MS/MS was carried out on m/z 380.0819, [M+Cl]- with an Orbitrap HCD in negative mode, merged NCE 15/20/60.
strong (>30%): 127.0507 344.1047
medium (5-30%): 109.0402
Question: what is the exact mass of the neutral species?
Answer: 345.1125
Question: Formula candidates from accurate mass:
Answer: C17H16FN3O4 (0.0 ppm), C9H17F6N3O4 (+0.5 ppm), C18H12FN7 (-3.8 ppm); 41 CHNOPSFCl formulas within 5 ppm
Question: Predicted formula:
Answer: C17H16FN3O4
Question: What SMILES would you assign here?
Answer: c1(-c2cnc(CCC(=O)NC3CCC(=O)NC3=O)o2)ccc(F)cc1
